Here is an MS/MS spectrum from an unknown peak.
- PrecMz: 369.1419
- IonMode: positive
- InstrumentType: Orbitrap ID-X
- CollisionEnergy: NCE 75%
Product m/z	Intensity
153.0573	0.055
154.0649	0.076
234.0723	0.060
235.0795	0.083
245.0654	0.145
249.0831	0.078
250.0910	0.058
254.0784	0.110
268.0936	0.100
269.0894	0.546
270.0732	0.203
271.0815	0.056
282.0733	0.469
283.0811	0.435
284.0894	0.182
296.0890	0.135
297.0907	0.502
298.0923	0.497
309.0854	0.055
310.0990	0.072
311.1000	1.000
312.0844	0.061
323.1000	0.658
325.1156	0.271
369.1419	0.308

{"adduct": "[M+H]+", "formula": "C21H18F2N2O2", "smiles": "Oc1c(F)cc(-c2cnccc2-c2ccc(N3CCOCC3)cc2)cc1F"}
